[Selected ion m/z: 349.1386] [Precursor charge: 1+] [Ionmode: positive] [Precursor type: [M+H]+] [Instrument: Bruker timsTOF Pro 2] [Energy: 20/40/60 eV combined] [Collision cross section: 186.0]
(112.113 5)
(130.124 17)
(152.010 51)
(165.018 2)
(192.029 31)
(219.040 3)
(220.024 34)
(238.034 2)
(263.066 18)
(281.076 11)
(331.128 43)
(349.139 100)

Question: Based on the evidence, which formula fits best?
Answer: C18H21FN2O2S
Question: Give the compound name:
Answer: 1-(2-ethyl-2-methylmorpholin-4-yl)-2-[4-(4-fluorophenyl)-1,3-thiazol-2-yl]ethan-1-one
Question: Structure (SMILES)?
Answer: CCC1(C)CN(C(=O)Cc2nc(-c3ccc(F)cc3)cs2)CCO1
